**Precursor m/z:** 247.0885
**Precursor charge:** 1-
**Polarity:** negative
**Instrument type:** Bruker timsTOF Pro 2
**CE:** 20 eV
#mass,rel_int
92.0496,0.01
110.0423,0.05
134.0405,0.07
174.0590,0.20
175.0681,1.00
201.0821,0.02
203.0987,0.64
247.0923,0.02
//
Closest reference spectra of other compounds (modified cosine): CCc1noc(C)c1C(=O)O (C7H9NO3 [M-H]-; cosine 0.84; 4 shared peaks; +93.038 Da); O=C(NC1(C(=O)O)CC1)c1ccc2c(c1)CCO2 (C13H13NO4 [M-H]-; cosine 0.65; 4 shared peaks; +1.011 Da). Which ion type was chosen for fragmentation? [M-H]-. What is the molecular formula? C13H13FN2O2. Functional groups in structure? carboxylic acid, benzene ring, pyrazole, aryl fluoride. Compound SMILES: CCCc1c(C(=O)O)cnn1-c1cccc(F)c1.
